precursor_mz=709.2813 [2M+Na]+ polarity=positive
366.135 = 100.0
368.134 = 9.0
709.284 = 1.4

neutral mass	343.1453
formula	C16H25NO5S
precursor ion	C32H50N2NaO10S2+
fragments	366.135 C16H25NNaO5S+
instrument	Bruker timsTOF Pro 2
collision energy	20 eV
ccs	272.4
